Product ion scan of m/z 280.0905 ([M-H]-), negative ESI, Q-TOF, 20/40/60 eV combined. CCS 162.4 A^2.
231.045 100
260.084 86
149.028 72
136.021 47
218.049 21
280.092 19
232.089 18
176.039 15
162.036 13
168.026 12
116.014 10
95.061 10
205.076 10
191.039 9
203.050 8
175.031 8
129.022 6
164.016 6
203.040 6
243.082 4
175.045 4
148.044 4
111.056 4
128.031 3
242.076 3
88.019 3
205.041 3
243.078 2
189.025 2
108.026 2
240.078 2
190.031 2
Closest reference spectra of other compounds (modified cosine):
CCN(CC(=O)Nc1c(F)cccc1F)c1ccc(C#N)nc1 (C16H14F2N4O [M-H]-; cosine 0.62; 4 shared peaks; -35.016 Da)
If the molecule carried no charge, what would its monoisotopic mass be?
281.0976
What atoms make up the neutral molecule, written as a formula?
C13H13F2N3O2
Determine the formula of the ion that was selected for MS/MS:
C13H12F2N3O2-
Ring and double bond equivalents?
8
SMILES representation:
CCn1cc(OCC(=O)Nc2ccc(F)cc2F)cn1
